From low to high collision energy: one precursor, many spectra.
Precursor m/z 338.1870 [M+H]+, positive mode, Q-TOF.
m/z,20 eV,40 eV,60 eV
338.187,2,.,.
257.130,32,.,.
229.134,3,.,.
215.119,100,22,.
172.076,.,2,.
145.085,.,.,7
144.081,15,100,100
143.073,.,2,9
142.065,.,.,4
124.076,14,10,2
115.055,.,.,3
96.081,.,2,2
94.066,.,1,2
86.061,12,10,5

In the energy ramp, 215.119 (C13H15N2O+) starts as the base peak and 144.081 (C10H10N+) ends as it.
Q: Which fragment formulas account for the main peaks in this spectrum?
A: 257.130 C15H17N2O2+, 215.119 C13H15N2O+, 144.081 C10H10N+, 124.076 C7H10NO+, 86.061 C4H8NO+
Q: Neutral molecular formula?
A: C20H23N3O2
Q: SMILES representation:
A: Cc1cccc2c(CC(=O)N3CCOCC3c3cccn3C)c[nH]c12
